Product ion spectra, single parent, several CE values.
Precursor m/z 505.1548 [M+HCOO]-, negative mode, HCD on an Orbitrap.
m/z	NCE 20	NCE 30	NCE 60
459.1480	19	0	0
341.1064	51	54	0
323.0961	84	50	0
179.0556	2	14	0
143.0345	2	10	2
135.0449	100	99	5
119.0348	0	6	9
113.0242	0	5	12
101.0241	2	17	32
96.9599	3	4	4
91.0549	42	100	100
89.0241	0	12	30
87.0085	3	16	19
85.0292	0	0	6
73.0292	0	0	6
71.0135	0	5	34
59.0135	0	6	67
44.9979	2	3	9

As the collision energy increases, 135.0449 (C8H7O2-) gives way to 91.0549 (C7H7-) as the dominant ion.
1. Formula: C20H28O12
2. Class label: Organic oxygen compounds > Organooxygen compounds > Carbohydrates and carbohydrate conjugates
3. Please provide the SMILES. O=C(Cc1ccccc1)OCC1OC(OC2OC(CO)C(O)C(O)C2O)C(O)C(O)C1O
